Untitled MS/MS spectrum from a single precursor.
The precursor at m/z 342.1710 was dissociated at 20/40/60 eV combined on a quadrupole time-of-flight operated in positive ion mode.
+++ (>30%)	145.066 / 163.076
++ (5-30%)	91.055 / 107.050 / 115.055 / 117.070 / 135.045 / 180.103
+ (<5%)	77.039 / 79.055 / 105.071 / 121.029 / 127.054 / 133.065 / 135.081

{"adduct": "[M+H]+", "formula": "C20H23NO4", "smiles": "OCC1(NCc2cccc3c2OCCCO3)CCOc2ccccc21", "name": "(4-{[(3,4-dihydro-2H-1,5-benzodioxepin-6-yl)methyl]amino}-3,4-dihydro-2H-1-benzopyran-4-yl)methanol"}
